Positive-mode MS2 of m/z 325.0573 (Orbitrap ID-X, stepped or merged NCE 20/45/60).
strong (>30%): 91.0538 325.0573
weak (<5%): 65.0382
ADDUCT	[M+H]+
NEUTRAL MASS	324.0503
FORMULA	C16H12N4S2
PRECURSOR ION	C16H13N4S2+
DIAGNOSTIC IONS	91.0538 = benzyl/tropylium
SMILES	c1ccc(CNc2nc(-c3ccc4nsnc4c3)cs2)cc1
